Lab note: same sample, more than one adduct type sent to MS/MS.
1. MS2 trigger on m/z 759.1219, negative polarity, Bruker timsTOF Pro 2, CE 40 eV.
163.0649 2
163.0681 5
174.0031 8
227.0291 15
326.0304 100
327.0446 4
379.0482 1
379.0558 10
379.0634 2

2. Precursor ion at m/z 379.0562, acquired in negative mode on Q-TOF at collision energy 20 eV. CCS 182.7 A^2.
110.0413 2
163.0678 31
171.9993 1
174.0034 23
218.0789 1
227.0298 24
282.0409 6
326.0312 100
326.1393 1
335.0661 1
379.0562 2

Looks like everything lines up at 380.0646 from 759.1219 as [2M-H]-; 380.0635 from 379.0562 as [M-H]- neutral.
formula	C17H14F2N2O4S
fragments	from the [M-H]- precursor, 326.0312 C14H10F2NO4S-, 282.0409 C13H10F2NO2S-, 227.0298 C9H8FN2O2S-, 174.0034 C6H5FNO2S-, 163.0678 C9H8FN2-
smiles	Cc1c(F)cc(C(=O)O)cc1S(=O)(=O)N(CCC#N)c1ccc(F)cc1
name	3-[(2-cyanoethyl)(4-fluorophenyl)sulfamoyl]-5-fluoro-4-methylbenzoic acid
